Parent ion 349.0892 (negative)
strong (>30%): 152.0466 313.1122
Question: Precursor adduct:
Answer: [M+Cl]-
Question: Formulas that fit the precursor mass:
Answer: C15H20ClFN2O2 (+0.2 ppm), C16H18N4OS (-1.1 ppm), C17H24Cl2O (-2.0 ppm), C9H15FN10S (+3.8 ppm); 21 CHNOPSFCl formulas within 5 ppm
Question: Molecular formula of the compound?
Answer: C15H20ClFN2O2
Question: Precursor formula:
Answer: C15H20Cl2FN2O2-
Question: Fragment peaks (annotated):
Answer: 313.1122 C15H19ClFN2O2-
Question: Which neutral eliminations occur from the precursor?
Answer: ClH (hydrogen chloride) to 313.1122
Question: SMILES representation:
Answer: O=C(NC(CO)CN1CCCCC1)c1cc(F)cc(Cl)c1
Question: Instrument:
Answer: Orbitrap ID-X
Question: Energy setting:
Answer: 20% (normalized)
